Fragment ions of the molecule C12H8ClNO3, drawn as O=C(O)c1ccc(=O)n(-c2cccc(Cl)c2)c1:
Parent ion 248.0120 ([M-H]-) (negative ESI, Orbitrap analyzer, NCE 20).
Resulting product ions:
'168.0446' '52' "C11H6NO-" | '176.0264' '15' "C10H7ClN-" | '204.0211' '100' "C11H7ClNO-" | '212.0344' '3' "C12H6NO3-" | '248.0110' '17' "C12H7ClNO3-"
